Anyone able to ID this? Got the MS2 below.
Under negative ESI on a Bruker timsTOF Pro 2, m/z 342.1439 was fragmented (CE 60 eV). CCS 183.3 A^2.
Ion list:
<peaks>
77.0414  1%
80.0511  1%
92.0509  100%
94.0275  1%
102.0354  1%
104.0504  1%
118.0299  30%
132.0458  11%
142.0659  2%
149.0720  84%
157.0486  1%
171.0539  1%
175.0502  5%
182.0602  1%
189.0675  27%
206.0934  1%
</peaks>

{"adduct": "[M-H]-", "neutral_mass": "343.1508", "precursor_ion": "C16H19F3N3O2-", "fragments": "189.0675 C10H9N2O2-; 175.0502 C9H7N2O2-; 149.0720 C8H9N2O-; 132.0458 C8H6NO-; 118.0299 C7H4NO-; 92.0509 C6H6N-", "formula": "C16H20F3N3O2", "rdbe": "7", "groups": "amide; tertiary amine; benzene ring; piperidine; trifluoromethyl", "smiles": "C1CCC(C(F)(F)F)CN1CC(=O)Nc1cccc(C(=O)NC)c1"}
